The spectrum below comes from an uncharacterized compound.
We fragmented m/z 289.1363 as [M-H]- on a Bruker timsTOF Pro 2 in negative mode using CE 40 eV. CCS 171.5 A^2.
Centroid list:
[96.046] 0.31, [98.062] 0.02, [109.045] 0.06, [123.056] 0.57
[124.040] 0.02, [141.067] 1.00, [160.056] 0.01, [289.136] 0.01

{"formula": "C16H19FN2O2", "smiles": "O=C1CCCC(C(=O)NC2CCCc3cc(F)ccc32)N1", "name": "(2R)-N-[(1R)-6-fluoro-1,2,3,4-tetrahydronaphthalen-1-yl]-6-oxopiperidine-2-carboxamide"}
